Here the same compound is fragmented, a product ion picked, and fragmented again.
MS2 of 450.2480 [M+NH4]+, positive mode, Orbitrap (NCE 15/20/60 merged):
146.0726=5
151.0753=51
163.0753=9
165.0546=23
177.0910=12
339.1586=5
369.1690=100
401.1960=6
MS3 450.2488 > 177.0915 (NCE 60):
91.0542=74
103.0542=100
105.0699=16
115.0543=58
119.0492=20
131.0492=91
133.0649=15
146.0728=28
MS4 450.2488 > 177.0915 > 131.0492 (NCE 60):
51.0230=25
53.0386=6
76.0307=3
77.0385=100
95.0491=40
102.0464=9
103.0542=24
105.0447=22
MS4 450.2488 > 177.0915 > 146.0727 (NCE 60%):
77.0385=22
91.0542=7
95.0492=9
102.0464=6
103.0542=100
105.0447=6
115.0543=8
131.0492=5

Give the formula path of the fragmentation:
C24H36NO7+ -(C13H23NO5)-> C11H13O2+ -(C2H6O)-> C9H7O+
C24H36NO7+ -(C13H23NO5)-> C11H13O2+ -(CH3O)-> C10H10O+
1. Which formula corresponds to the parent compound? C24H32O7
2. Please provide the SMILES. COCC(Cc1ccc(OC)c(OC)c1)C(COC)Cc1cc(OC)c2c(c1)OCO2
3. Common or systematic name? Niranthin
4. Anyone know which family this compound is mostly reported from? Phyllanthaceae
